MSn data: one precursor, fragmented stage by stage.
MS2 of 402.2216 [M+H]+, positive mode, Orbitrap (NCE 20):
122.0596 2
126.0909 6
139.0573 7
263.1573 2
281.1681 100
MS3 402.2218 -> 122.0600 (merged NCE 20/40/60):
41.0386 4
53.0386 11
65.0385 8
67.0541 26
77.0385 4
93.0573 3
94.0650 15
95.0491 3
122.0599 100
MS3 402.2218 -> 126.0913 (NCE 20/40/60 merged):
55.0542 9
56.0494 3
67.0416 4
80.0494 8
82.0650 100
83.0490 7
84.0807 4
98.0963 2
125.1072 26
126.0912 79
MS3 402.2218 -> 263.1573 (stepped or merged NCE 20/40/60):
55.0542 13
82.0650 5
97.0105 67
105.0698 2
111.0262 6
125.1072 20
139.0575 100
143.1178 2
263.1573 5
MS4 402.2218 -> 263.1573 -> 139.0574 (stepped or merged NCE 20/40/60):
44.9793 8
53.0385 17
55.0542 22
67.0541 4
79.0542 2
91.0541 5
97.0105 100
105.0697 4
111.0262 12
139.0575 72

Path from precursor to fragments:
C22H32N3O2S+ -(C15H24N2OS)-> C7H8NO+
C22H32N3O2S+ -(C15H20N2OS)-> C7H12NO+
C22H32N3O2S+ -(C7H9NO2)-> C15H23N2S+ -(C7H12N2)-> C8H11S+
1. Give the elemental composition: C22H31N3O2S
2. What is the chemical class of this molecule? Piperidines / N-acylpiperidines
3. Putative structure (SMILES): Cc1cc(C)c(C(=O)N2CCC(CC(=O)NC(c3cccs3)C(C)C)CC2)[nH]1
4. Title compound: 2-[1-(3,5-DIMETHYL-1H-PYRROLE-2-CARBONYL)PIPERIDIN-4-YL]-N-[2-METHYL-1-(THIOPHEN-2-YL)PROPYL]ACETAMIDE
